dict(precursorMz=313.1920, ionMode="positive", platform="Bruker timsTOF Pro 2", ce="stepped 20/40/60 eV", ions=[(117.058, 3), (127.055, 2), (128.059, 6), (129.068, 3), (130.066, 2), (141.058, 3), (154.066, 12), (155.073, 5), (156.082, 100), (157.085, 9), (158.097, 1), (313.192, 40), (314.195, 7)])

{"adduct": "[M+H]+", "precursor_ion": "C19H25N2O2+", "fragments": "156.082 C11H10N+; 154.066 C11H8N+; 141.058 C10H7N+", "formula": "C19H24N2O2", "smiles": "C1CC(CCC(=O)O)CN(Cc2cc(C)c3ncccc3c2)C1"}
